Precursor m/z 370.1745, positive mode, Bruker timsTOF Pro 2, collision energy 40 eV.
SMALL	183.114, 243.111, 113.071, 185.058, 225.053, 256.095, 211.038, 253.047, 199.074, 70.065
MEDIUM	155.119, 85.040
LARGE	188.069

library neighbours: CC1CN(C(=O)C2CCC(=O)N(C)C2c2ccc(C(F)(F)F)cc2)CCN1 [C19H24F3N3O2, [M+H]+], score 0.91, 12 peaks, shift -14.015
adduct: [M+H]+
neutral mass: 369.1664
candidate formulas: C18H22F3N3O2 (+2.2 ppm), C14H29FN3O3PS (+5.7 ppm), C16H30F2NO2PS (-8.3 ppm); 66 CHNOPSFCl formulas within 10 ppm
formula: C18H22F3N3O2
fragments: 243.111 C12H14F3N2+, 188.069 C9H9F3N+, 183.114 C9H15N2O2+, 155.119 C8H15N2O+, 113.071 C5H9N2O+, 85.040 C3H5N2O+
smiles: CN1C(=O)CCC(C(=O)N2CCC(N)C2)C1c1ccc(C(F)(F)F)cc1
